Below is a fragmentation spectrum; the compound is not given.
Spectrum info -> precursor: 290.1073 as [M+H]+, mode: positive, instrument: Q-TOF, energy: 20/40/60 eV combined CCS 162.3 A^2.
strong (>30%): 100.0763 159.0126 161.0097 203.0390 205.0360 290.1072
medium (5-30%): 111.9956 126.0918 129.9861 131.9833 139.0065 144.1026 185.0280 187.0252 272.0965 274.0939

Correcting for [M+H]+, the parent compound comes out at 290.1073 - 1.0073 = 289.1000 Da.
Exam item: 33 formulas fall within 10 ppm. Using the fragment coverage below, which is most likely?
C12H17ClFN3O2 +2.4 ppm, 81%
C11H17FN3O3P +3.0 ppm, 81%
C10H13F2N5O3 +4.8 ppm, 81%
C14H16N3O2P +7.0 ppm, 76%
C13H12FN5O2 +8.7 ppm, 81%
Explained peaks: C12H17ClFN3O2 ties C10H13F2N5O3. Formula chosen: C12H17ClFN3O2 (+2.4 ppm, RDBE 5).
Consistent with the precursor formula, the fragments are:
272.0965 C12H16ClFN3O+, loss of water (H2O)
203.0390 C8H9ClFN2O+, loss of morpholine (C4H9NO)
185.0280 C8H7ClFN2+, loss of C4H11NO2
159.0126 C6H5ClFN2+, loss of C6H13NO2
129.9861 C5H2ClFN+, loss of C7H16N2O2
126.0918 C7H12NO+, loss of C5H6ClFN2O
100.0763 C5H10NO+, loss of C7H8ClFN2O; methylene-morpholinium
Structural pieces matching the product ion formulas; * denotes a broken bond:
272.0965 *C(CNc1ncc(Cl)cc1F)CN1CCOCC1
203.0390 *CC(O)CNc1ncc(Cl)cc1F
185.0280 *CC(*)CNc1ncc(Cl)cc1F
159.0126 *CNc1ncc(Cl)cc1F
This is 1-[(5-chloro-3-fluoropyridin-2-yl)amino]-3-(morpholin-4-yl)propan-2-ol (C12H17ClFN3O2): OC(CNc1ncc(Cl)cc1F)CN1CCOCC1
